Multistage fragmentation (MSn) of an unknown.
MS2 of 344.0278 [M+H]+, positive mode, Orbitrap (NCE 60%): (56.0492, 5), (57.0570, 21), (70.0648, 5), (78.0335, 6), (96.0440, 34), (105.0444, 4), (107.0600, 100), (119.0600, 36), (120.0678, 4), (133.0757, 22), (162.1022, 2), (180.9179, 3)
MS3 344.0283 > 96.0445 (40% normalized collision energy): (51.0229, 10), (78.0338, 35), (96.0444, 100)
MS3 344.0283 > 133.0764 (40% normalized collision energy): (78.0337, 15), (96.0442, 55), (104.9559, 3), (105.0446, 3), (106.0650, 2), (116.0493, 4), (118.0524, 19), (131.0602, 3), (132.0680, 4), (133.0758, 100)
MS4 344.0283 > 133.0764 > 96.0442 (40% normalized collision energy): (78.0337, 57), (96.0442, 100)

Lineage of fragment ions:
C13H15ClN3O2S2+ -(C5H6ClNO2S2)-> C8H9N2+
Q: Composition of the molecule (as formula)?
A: C13H14ClN3O2S2
Q: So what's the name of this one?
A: 5-chloro-N-methyl-N-[1-(pyridin-2-yl)azetidin-3-yl]thiophene-2-sulfonamide
Q: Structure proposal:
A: O=S(=O)(c1ccc(Cl)s1)N(C)C1CN(c2ccccn2)C1
